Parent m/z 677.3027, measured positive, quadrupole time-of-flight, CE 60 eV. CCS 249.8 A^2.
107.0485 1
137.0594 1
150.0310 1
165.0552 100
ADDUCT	[2M+H]+
NEUTRAL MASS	338.1478
FORMULA	C16H22N2O6
PRECURSOR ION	C32H45N4O12+
SMILES	COc1ccc(C(=O)N2CC(O)C(N(C)CC(=O)O)C2)c(OC)c1
